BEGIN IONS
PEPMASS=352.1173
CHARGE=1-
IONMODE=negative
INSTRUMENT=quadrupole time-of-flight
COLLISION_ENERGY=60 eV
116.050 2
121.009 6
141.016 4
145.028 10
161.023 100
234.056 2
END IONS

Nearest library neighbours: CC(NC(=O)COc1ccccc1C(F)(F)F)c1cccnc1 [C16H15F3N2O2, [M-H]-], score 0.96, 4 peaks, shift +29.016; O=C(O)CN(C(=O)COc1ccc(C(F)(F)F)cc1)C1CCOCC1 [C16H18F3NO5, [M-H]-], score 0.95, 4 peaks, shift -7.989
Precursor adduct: [M-H]-
Candidate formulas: C18H18F3NO3 (+2.0 ppm), C15H22F3NO3S (-7.6 ppm), C18H24ClNO2S (+8.4 ppm); 75 CHNOPSFCl formulas within 10 ppm
What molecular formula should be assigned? C18H18F3NO3
Label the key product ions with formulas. 145.028 C7H4F3-, 141.016 C7H3F2O-, 121.009 C7H2FO-
Hydrogen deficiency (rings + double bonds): 9
Translate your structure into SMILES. COCc1cccc(CNC(=O)COc2ccc(C(F)(F)F)cc2)c1
